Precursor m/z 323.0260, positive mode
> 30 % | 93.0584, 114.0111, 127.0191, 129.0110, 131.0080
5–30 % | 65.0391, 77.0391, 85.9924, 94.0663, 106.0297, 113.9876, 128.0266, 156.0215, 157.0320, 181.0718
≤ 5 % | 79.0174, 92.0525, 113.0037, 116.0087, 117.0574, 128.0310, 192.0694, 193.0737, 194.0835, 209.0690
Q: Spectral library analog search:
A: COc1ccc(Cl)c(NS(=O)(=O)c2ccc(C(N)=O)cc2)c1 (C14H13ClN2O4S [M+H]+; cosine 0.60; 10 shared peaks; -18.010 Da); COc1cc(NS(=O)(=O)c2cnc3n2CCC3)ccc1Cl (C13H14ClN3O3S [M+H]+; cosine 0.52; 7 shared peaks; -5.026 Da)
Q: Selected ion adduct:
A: [M+H]+
Q: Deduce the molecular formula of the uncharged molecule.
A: C14H11ClN2O3S
Q: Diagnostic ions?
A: 77.0391 = phenyl
Q: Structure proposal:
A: COc1ccc(Cl)c(NS(=O)(=O)c2ccccc2C#N)c1
Q: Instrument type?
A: Bruker timsTOF Pro 2
Q: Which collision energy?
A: 60 eV
Q: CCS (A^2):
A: 162.3
